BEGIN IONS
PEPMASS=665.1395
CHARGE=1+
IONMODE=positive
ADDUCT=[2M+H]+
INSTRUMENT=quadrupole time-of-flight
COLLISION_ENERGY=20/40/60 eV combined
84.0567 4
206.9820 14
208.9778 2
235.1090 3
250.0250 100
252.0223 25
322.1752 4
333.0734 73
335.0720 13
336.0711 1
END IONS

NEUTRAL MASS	332.0652
FORMULA	C13H12ClF3N4O
SMILES	Cc1nncn1CCNC(=O)c1cc(Cl)cc(C(F)(F)F)c1
